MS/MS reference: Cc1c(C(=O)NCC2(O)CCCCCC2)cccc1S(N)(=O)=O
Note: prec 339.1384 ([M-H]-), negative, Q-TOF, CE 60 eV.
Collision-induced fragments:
>30%: 79.9818. 5-30%: 196.0076, 170.0288, 132.0452, 106.0670, 78.9739, 63.9629. <5%: 169.0218, 166.0337, 146.0598, 120.0447, 107.0518.
CCS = 188.3
